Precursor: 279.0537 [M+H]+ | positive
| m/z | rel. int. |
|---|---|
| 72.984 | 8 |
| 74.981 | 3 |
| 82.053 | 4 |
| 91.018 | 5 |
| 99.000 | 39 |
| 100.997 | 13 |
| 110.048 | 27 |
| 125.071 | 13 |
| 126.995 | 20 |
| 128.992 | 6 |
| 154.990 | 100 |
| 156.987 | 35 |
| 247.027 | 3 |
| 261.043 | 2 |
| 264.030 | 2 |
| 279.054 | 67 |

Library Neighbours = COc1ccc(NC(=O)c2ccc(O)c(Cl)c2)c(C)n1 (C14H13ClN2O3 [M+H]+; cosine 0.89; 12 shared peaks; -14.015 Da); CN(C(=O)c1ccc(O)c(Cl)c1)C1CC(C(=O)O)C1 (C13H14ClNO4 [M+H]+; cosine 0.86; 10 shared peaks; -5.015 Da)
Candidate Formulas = C13H11ClN2O3 (+2.2 ppm), C11H13ClF2N2S (+2.9 ppm), C13H11ClF4 (-7.6 ppm); 52 CHNOPSFCl formulas within 10 ppm
Formula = C13H11ClN2O3
Smiles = COc1ncccc1NC(=O)c1ccc(O)c(Cl)c1
Instrument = Bruker timsTOF Pro 2
Collision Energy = 20/40/60 eV combined
Ccs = 166.1
